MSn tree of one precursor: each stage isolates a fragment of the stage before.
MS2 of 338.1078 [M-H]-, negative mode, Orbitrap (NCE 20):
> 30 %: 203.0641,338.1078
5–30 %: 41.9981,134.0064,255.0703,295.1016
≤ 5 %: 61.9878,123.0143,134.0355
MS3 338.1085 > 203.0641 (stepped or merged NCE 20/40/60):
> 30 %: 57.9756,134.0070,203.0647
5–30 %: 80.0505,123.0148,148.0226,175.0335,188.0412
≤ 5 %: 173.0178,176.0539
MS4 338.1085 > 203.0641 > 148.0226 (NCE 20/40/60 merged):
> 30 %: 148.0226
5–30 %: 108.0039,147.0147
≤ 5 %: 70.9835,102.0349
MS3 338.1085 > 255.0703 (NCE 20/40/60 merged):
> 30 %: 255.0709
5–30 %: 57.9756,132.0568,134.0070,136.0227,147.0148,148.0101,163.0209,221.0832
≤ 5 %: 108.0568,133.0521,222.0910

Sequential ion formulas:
C17H16N5OS- -(C6H5N3O)-> C11H11N2S- -(C3H5N)-> C8H6NS-
Question: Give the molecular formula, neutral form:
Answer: C17H17N5OS
Question: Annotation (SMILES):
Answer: Cc1ncc(NC(=O)N(Cc2nc3ccccc3s2)C2CC2)cn1
